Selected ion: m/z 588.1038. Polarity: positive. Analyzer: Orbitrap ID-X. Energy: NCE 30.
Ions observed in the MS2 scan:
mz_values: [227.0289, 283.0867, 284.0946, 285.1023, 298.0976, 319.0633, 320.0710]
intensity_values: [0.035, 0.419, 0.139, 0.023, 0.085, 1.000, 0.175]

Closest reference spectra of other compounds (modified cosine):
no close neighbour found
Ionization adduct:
[M+H]+
Formula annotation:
C28H16ClF6N5O
Annotated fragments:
227.0289 C9H5F6+
Into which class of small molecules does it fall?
Organooxygen compounds / Carbonyl compounds
Substructures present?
ketone; benzene ring; pyridine; trifluoromethyl; aryl chloride
Compound:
Tradipitant
What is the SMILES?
O=C(c1ccccc1Cl)c1cccnc1-c1nnn(Cc2cc(C(F)(F)F)cc(C(F)(F)F)c2)c1-c1ccncc1
